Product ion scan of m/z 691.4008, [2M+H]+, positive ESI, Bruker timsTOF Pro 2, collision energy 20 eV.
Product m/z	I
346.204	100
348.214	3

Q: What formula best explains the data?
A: C18H24FN5O
Q: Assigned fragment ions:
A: 346.204 C18H25FN5O+
